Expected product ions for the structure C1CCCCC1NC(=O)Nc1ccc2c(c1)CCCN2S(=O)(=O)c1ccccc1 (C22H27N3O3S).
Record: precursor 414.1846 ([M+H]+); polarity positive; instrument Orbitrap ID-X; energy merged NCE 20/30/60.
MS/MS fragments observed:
over 30%	147.0915 [C9H11N2+] 414.1843 [C22H28N3O3S+]
5 to 30%	130.0651 [C9H8N+] 132.0681 [C8H8N2+] 173.0710 [C10H9N2O+] 190.0975 [C10H12N3O+] 272.1760 [C16H22N3O+]
up to 5%	100.1119 [C6H14N+] 132.0804 [C9H10N+] 145.0759 [C9H9N2+] 148.0991 [C9H12N2+] 273.1840
